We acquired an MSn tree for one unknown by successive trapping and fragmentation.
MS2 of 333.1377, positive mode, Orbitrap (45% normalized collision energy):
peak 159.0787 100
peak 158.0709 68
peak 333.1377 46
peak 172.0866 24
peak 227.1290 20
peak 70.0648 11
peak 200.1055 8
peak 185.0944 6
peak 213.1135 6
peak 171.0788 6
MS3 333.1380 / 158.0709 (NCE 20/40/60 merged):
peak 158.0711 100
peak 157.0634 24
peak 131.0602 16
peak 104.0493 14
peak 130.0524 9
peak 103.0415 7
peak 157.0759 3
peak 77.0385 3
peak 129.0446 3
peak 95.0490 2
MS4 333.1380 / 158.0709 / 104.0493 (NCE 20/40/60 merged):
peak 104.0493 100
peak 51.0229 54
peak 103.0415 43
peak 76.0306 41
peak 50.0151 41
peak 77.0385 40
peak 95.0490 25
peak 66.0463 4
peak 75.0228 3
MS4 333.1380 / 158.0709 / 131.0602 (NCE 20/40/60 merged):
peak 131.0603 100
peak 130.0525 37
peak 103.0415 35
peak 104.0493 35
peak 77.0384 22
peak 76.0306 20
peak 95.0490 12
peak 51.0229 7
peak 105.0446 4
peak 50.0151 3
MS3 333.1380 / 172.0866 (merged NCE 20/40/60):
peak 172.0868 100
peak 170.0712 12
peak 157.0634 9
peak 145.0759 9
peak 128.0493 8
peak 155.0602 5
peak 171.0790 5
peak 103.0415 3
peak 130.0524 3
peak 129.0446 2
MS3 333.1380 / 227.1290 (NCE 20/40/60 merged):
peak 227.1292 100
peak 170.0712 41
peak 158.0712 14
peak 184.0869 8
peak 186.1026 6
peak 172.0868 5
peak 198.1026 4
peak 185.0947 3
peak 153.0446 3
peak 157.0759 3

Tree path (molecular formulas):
C16H21N4O2S+, minus C7H13NO2S gives C9H8N3+, minus C2H2N2 gives C7H6N+
C16H21N4O2S+, minus C7H13NO2S gives C9H8N3+, minus CHN gives C8H7N2+
C16H21N4O2S+, minus C6H11NO2S gives C10H10N3+
C16H21N4O2S+, minus C3H6O2S gives C13H15N4+
How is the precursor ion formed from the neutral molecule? [M+H]+. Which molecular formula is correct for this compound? C16H20N4O2S. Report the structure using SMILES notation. CN(C1CCN(c2ncnc3ccccc23)C1)S(=O)(=O)C1CC1.
